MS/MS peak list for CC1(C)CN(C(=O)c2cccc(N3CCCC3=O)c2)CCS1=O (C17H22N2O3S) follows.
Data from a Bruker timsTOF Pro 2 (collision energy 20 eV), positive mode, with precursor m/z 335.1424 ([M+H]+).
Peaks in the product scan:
x 335.143 | I 41
x 317.132 | I 28
x 259.144 | I 50
x 206.083 | I 4
x 188.071 | I 100
x 130.070 | I 40
CCS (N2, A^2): 175.6
